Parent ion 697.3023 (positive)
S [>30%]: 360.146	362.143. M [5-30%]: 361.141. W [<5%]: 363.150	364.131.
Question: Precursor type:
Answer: [2M+Na]+
Question: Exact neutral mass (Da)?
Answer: 337.1557
Question: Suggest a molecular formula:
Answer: C17H24ClN3O2
Question: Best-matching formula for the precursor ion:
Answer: C34H48Cl2N6NaO4+
Question: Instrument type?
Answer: Bruker timsTOF Pro 2
Question: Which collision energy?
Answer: 40 eV
Question: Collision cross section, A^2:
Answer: 254.8
